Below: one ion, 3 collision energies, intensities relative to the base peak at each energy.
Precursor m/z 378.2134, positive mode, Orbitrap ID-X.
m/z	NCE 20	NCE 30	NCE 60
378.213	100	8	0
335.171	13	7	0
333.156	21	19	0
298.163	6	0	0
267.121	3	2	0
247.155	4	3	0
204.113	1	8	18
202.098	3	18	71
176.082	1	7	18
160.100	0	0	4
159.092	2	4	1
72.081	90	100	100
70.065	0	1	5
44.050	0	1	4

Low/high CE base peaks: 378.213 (C18H28N5O4+) / 72.081 (C4H10N+).
ADDUCT: [M+H]+
FRAGMENTS: 335.171 C16H23N4O4+; 333.156 C16H21N4O4+; 204.113 C11H14N3O+; 202.098 C11H12N3O+; 176.082 C9H10N3O+; 72.081 C4H10N+
FORMULA: C18H27N5O4
SMILES: N1(C)CCN(c2cc(CNC(=O)N3CCOC(C(=O)OC)C3)ccn2)CC1
